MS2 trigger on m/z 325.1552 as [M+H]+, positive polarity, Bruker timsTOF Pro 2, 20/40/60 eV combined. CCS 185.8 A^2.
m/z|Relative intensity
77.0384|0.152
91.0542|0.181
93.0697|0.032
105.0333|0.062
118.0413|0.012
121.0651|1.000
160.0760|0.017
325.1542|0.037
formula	C19H20N2O3
smiles	COC(c1ccccc1)c1nnc(COc2cc(C)cc(C)c2)o1
